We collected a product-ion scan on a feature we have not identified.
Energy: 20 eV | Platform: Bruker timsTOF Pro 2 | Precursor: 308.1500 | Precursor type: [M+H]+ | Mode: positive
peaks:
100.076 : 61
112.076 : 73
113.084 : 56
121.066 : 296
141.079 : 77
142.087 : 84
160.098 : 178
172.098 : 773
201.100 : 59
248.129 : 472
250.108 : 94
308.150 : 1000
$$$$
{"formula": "C16H21NO5", "smiles": "Cc1ccccc1OCC(=O)N1CC(C)OC(C(=O)OC)C1"}
